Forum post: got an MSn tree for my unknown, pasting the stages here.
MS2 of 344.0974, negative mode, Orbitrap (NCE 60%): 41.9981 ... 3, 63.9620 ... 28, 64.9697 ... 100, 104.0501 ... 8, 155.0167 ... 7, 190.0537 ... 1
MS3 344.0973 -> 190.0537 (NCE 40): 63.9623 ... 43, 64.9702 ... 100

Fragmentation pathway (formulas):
C15H19FNO5S- -(C8H7FO2)-> C7H12NO3S-
{"adduct": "[M-H]-", "formula": "C15H20FNO5S", "smiles": "Cc1cc(C(=O)O)c(F)c(S(=O)(=O)NCC2CCOCC2C)c1"}
